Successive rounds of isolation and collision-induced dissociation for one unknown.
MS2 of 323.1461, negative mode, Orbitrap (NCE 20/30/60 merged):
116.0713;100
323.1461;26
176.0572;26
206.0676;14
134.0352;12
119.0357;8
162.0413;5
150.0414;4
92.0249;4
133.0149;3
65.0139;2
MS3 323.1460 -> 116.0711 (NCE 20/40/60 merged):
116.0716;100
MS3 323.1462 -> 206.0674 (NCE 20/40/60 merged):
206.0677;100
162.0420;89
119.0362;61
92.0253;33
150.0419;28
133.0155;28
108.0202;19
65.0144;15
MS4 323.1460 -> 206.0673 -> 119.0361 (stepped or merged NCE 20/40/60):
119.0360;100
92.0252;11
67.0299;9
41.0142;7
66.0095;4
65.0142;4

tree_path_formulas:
C13H19N6O4- -(C8H9N5O2)-> C5H10NO2-
C13H19N6O4- -(C5H11NO2)-> C8H8N5O2- -(C3H5NO2)-> C5H3N4-
adduct	[M-H]-
formula	C13H20N6O4
smiles	Nc1nc(=O)c2ncn(COCCOC(=O)C(N)C(C)C)c2[nH]1
name	Valacyclovir
